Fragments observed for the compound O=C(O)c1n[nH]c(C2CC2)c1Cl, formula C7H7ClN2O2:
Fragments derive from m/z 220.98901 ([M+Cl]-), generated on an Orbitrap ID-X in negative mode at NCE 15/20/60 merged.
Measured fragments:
73.97980 0.14; 141.02211 1.00; 185.01194 0.58
